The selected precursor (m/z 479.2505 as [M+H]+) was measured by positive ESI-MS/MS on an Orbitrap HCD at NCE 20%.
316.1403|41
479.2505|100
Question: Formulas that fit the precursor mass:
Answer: C25H44Cl2O2S (-1.4 ppm), C24H30N8O3 (-1.8 ppm), C24H35FN4O3S (+3.8 ppm), C22H43N2O3PS2 (-4.3 ppm); 97 CHNOPSFCl formulas within 5 ppm
Question: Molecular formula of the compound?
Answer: C24H30N8O3
Question: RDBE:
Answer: 14
Question: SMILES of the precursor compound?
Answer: O=C(CCc1nnc2ccc(N3CCC4(CC3)OCCO4)nn12)N1CCN(c2ccccn2)CC1
